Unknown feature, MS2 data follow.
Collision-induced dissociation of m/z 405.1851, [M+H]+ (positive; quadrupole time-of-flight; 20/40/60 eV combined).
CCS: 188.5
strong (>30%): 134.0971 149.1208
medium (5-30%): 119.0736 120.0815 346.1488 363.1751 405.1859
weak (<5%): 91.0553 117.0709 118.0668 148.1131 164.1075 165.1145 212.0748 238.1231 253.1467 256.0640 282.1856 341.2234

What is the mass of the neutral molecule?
404.1770
State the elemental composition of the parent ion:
C21H29N2O4S+
Peak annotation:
363.1751 C19H27N2O3S+, 149.1208 C10H15N+, 134.0971 C9H12N+
Label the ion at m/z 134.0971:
C9H12N+
NEUTRAL_LOSSES:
C2H2O (ketene) to 363.1751
Elemental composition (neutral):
C21H28N2O4S
Ring/double-bond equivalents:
9
Structural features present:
amide, methoxy, aniline nitrogen, sulfonamide, benzene ring
Please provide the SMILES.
CCc1cccc(CC)c1NS(=O)(=O)c1cc(CCNC(C)=O)ccc1OC
Q: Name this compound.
N-(2-{3-[(2,6-diethylphenyl)sulfamoyl]-4-methoxyphenyl}ethyl)acetamide
